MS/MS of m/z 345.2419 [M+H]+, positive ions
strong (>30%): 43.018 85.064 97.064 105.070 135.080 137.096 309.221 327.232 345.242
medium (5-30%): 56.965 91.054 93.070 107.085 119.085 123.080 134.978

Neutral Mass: 344.2351
Formula: C22H32O3
Precursor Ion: C22H33O3+
Fragments: 327.232 C22H31O2+, 309.221 C22H29O+, 137.096 C9H13O+, 135.080 C9H11O+, 105.070 C8H9+, 97.064 C6H9O+, 85.064 C5H9O+, 43.018 C2H3O+
Neutral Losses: H2O (water) to 327.232, H4O2 (two waters) to 309.221
Class: Pregnane steroids
Name: medrysone
Smiles: CC(=O)C1CCC2C3CC(C)C4=CC(=O)CCC4(C)C3C(O)CC12C
Instrument: Orbitrap ID-X
Collision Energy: NCE 20/30/60 merged
